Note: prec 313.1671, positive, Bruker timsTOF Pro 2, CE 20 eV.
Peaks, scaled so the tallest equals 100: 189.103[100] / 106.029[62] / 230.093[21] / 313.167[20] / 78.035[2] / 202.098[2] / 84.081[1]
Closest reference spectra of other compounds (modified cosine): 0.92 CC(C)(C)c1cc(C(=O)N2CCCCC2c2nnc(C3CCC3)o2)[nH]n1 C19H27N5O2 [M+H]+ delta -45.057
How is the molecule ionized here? [M+H]+
Candidate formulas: C12H23F3N4S (+0.9 ppm), C17H20N4O2 (+3.8 ppm), C13H25FO7 (+4.5 ppm), C17H28OS2 (+5.3 ppm); 30 CHNOPSFCl formulas within 10 ppm
Candidate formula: C17H20N4O2
SMILES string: O=C(c1cccnc1)N1CCCCC1c1nnc(C2CCC2)o1
